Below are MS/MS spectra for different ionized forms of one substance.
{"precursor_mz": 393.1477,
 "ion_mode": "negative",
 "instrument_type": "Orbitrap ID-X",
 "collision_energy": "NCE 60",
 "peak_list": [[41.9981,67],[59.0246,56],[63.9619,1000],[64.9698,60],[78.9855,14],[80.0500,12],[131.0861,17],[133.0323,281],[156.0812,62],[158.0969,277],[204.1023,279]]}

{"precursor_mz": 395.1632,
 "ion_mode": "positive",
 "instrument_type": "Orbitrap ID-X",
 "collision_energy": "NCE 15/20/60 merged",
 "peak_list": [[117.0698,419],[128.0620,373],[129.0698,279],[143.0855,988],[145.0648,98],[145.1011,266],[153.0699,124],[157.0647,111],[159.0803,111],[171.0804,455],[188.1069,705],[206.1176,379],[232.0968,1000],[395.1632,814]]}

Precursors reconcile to 394.1550 from 393.1477 as [M-H]-, 394.1559 from 395.1632 as [M+H]+.
- State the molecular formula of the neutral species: C19H26N2O5S
- Can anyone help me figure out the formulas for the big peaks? from the [M-H]- precursor, 204.1023 C12H14NO2-; 158.0969 C11H12N-; 133.0323 C5H9O2S-; 63.9619 O2S-; 41.9981 CNO-
- In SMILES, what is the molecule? O=C(O)c1ccccc1C1CCN(C(=O)NCC2CCCCS2(=O)=O)CC1
